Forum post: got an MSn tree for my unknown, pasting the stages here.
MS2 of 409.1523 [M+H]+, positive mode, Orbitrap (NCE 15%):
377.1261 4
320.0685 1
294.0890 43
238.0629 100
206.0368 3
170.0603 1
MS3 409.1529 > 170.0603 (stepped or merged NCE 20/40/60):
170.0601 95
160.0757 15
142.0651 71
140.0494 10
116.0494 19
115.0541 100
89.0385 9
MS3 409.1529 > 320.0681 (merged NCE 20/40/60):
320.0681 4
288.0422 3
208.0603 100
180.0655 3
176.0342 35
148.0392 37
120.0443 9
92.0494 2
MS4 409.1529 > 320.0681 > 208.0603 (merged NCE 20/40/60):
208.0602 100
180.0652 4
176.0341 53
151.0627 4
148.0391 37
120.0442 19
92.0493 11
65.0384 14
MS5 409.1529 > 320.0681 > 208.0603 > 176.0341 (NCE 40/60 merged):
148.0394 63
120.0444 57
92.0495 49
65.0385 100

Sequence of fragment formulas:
C20H26ClN2O5+ -(C9H18ClNO4)-> C11H8NO+
C20H26ClN2O5+ -(C4H11NO)-> C16H15ClNO4+ -(C6H5Cl)-> C10H10NO4+ -(CH4O)-> C9H6NO3+
Formula	C20H25ClN2O5
Smiles	CCOC(=O)C1=C(COCCN)NC(C)=C(C(=O)OC)C1c1ccccc1Cl
Name	Levamlodipine
